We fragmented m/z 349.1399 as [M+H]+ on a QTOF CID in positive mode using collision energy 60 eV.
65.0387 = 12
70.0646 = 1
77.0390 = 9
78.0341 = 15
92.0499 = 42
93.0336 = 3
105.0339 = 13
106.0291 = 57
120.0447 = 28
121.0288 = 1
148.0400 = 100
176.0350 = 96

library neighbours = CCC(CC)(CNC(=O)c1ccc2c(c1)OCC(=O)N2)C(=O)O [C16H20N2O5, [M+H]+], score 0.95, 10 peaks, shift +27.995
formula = C17H20N2O6
diagnostic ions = 105.0339 = benzoyl; 77.0390 = phenyl
name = 3-[N-(oxan-4-yl)-1-(3-oxo-3,4-dihydro-2H-1,4-benzoxazin-7-yl)formamido]propanoic acid
smiles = O=C(O)CCN(C(=O)c1ccc2c(c1)OCC(=O)N2)C1CCOCC1
